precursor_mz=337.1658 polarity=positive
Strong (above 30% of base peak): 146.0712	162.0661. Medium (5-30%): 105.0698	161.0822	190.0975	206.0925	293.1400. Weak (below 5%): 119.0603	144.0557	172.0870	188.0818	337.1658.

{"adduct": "[M+H]+", "formula": "C19H20N4O2", "fragments": "293.1400 C17H17N4O+, 162.0661 C8H8N3O+, 161.0822 C8H9N4+, 119.0603 C7H7N2+, 105.0698 C8H9+", "smiles": "Cc1ccc(Cc2nc(-c3ccnc(N4CCOCC4)c3)no2)cc1", "name": "4-(4-{5-[(4-METHYLPHENYL)METHYL]-1,2,4-OXADIAZOL-3-YL}PYRIDIN-2-YL)MORPHOLINE", "instrument": "Orbitrap ID-X", "collision_energy": "NCE 60"}
